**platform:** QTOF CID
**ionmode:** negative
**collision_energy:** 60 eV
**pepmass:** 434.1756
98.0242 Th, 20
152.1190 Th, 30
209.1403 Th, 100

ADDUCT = [M+Cl]-
CANDIDATE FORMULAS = C18H30ClF4N3 (-0.6 ppm), C17H35Cl2N3O3 (+1.6 ppm), C16H35ClN3O4P (+2.1 ppm), C21H26FN5O2 (-2.1 ppm); 59 CHNOPSFCl formulas within 10 ppm
FORMULA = C21H26FN5O2
PRECURSOR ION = C21H26ClFN5O2-
SMILES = CC(=O)NC(Cc1c[nH]c2cc(F)ccc12)C(=O)Nc1cc(CC(C)(C)C)[nH]n1
